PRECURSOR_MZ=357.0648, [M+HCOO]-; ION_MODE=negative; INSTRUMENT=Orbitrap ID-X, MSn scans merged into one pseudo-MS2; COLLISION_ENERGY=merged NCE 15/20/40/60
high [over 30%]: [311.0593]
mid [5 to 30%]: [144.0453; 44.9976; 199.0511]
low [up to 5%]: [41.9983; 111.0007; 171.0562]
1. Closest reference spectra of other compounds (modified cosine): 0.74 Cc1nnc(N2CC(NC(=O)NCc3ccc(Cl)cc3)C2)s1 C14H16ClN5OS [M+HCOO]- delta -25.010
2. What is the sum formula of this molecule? C17H13ClN2O2
3. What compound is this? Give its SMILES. O=C(NCc1cncc(-c2ccco2)c1)c1cccc(Cl)c1
